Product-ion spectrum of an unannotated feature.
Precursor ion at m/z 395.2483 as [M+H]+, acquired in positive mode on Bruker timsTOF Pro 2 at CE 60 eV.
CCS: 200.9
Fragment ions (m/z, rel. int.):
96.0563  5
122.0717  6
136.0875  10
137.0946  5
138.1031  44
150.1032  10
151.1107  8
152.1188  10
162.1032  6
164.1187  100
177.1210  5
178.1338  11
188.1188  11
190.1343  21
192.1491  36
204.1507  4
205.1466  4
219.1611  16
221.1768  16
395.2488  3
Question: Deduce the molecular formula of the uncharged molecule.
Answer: C20H34N4O2S
Question: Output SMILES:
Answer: O=S(=O)(CCC1CCCCC1)N1CCCC(c2nnc3n2CCCCC3)C1
